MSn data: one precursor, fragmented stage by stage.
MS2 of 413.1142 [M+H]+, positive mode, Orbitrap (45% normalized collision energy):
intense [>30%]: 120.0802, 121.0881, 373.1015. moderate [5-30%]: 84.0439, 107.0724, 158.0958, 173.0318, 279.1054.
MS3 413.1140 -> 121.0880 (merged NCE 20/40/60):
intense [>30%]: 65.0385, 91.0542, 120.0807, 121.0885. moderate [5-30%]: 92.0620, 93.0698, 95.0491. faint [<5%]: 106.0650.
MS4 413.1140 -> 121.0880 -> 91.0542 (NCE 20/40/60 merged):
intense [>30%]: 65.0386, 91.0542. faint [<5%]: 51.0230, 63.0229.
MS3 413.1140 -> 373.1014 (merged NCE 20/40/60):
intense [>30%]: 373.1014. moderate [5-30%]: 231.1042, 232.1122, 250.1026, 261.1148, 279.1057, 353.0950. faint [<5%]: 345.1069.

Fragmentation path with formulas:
C19H20F3N2O3S+ -(C11H9F3NO3S)-> C8H11N+ -(CH4N)-> C7H7+
C19H20F3N2O3S+ -(F2H2)-> C19H18FN2O3S+
1. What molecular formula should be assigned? C19H19F3N2O3S
2. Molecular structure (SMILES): Cc1ccc(N2CC(CNS(=O)(=O)c3cccc(C(F)(F)F)c3)CC2=O)cc1
